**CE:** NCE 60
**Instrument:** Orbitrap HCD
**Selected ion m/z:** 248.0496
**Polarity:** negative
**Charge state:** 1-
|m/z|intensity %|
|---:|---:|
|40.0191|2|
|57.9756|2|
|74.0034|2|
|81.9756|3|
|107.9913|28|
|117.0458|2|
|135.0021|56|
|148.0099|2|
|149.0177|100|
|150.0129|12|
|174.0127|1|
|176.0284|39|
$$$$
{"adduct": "[M-H]-", "neutral_mass": "249.0572", "candidate_formulas": "C8H15ClF3NS (+1.2 ppm), C11H11N3O2S (-1.3 ppm), C8H9F2N3O4 (+3.1 ppm); 15 CHNOPSFCl formulas within 5 ppm", "formula": "C11H11N3O2S", "precursor_ion": "C11H10N3O2S-", "groups": "carboxylic acid; pyrrolidine; thiophene; pyrimidine", "smiles": "O=C(O)C1CCCN1c1ncnc2sccc12"}
